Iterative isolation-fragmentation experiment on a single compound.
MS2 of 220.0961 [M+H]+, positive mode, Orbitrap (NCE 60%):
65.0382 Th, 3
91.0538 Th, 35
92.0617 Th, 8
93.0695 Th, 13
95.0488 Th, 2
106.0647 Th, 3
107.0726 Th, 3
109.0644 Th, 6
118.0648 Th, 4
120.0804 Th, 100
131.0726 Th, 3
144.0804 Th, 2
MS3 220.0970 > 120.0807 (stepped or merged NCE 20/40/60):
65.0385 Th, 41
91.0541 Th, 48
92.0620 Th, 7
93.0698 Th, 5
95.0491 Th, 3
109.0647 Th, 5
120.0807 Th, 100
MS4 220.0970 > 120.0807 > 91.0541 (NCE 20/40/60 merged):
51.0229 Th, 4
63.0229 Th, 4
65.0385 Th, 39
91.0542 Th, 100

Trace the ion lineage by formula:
C12H14NO3+ -(C4H4O3)-> C8H10N+ -(CH3N)-> C7H7+
Formula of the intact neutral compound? C12H13NO3. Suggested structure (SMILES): Cc1cccc(N2CC(C(=O)O)CC2=O)c1.
